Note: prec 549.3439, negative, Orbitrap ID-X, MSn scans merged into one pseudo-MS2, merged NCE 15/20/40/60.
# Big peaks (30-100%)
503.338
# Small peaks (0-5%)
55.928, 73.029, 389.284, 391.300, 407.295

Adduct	[M+HCOO]-
Formula	C30H48O6
Fragments	503.338 C30H47O6-
Neutral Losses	CH2O2 (formic acid from the adduct) to 503.338
Groups	carboxylic acid, alcohol
Name	Terminolic acid
Smiles	CC1(C)CCC2(C(=O)O)CCC3(C)C(=CCC4C5(C)CC(O)C(O)C(C)(CO)C5C(O)CC43C)C2C1
Reported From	Centella asiatica, Siphoneugena densiflora and others
